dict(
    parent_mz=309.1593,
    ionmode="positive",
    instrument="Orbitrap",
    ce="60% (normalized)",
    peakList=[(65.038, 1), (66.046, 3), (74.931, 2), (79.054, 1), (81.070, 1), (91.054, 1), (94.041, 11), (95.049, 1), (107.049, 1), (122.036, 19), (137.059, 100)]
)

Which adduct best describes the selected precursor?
[M+H]+
Proposed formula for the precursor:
C19H21N2O2+
Determine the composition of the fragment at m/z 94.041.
C6H6O+
Give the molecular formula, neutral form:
C19H20N2O2
What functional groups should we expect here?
methoxy; aniline nitrogen; benzene ring; pyridine
Structure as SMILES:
CCOc1ccc(CNc2cccc3cccnc23)cc1OC
